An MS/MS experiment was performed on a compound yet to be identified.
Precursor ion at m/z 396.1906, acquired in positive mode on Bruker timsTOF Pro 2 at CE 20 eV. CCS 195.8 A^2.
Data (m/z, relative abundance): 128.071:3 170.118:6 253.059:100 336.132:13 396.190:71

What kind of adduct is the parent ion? [M+H]+
Suggest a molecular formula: C20H24F3N3O2
Which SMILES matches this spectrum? CCCOC1CCCN(C(=O)c2cnn(-c3cccc(C(F)(F)F)c3)c2C)C1
